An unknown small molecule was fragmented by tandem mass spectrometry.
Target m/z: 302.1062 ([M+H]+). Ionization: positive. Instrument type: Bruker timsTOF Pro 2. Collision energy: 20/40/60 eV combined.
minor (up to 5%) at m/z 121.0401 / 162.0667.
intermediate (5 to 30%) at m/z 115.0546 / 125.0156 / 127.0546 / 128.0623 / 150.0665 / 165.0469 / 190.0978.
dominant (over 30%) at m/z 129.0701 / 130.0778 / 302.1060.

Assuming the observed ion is [M+H]+, M is 302.1062 - 1.0073 = 301.0989 Da.
With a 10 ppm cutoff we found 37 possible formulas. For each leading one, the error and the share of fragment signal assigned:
C12H17FN3O3P -0.8 ppm, 100%
C16H16ClN3O +2.4 ppm, 100%
C15H16N3O2P +3.0 ppm, 100%
In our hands C16H16ClN3O and C15H16N3O2P covered the product ions equally; we went with C16H16ClN3O (+2.4 ppm, RDBE 10).
Formulas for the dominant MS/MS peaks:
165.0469 C10H10Cl+, loss of C6H7N3O
130.0778 C10H10+, loss of C6H7ClN3O
129.0701 C10H9+, loss of C6H8ClN3O
128.0623 C10H8+, loss of C6H9ClN3O
125.0156 C7H6Cl+, loss of C9H11N3O; chlorobenzyl
Which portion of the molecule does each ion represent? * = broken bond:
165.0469 *CCCC(*)c1ccc(Cl)cc1
125.0156 *C(*)c1ccc(Cl)cc1
Match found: C16H16ClN3O / NC(=O)c1ccnc(N2CCCC2c2ccc(Cl)cc2)c1
